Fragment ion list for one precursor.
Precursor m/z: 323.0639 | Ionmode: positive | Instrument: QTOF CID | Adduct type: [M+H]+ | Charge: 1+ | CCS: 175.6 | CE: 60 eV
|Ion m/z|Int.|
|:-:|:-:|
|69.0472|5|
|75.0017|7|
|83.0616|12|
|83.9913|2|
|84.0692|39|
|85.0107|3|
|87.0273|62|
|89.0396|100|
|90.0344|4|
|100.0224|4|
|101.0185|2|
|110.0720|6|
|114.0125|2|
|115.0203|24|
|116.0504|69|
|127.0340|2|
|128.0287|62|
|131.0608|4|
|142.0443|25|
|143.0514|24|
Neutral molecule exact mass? 322.0558. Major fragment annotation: 128.0287 C4H6N3S+, 116.0504 C8H6N+, 89.0396 C7H5+. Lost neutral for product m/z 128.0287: C9H9NO2S. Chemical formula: C13H14N4O2S2. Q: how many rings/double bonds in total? 9. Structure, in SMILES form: Cc1ccc(C#N)cc1S(=O)(=O)Nc1nnc(C(C)C)s1. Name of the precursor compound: 5-cyano-2-methyl-N-[5-(propan-2-yl)-1,3,4-thiadiazol-2-yl]benzene-1-sulfonamide.
